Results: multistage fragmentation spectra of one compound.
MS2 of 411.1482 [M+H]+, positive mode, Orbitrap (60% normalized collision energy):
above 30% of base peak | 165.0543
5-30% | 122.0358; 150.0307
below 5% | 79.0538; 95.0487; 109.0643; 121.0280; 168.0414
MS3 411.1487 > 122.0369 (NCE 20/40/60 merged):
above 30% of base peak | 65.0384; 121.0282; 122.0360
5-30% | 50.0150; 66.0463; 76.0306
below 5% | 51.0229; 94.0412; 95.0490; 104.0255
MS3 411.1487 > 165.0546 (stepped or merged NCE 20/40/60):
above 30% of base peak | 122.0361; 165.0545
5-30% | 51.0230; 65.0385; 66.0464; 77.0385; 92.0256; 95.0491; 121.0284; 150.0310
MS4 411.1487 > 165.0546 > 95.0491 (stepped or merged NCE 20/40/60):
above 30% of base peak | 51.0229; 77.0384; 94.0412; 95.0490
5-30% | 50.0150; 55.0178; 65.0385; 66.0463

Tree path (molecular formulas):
C21H23N4O3S+ -(C14H17N4OS)-> C7H6O2+
C21H23N4O3S+ -(C12H14N4S)-> C9H9O3+ -(C3H2O2)-> C6H7O+
Question: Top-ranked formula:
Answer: C21H22N4O3S
Question: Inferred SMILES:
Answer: COc1cccc(C(=O)N2CCN(c3ccc(-c4cccs4)nn3)CC2)c1OC
